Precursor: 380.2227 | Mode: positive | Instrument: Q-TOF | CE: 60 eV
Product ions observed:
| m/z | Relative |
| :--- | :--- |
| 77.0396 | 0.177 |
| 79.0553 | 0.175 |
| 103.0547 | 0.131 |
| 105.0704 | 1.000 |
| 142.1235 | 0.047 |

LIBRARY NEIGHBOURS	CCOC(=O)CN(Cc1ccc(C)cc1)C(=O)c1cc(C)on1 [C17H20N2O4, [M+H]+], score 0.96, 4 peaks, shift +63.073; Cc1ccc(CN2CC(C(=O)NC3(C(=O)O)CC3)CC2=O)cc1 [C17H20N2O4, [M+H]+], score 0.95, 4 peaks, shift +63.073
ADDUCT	[M+H]+
NEUTRAL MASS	379.2147
FORMULA	C24H29NO3
GROUPS	amide; benzene ring; pyrrolidine
SMILES	Cc1cccc(COc2cccc(CC(=O)N3CCC4(CCCOC4)C3)c2)c1
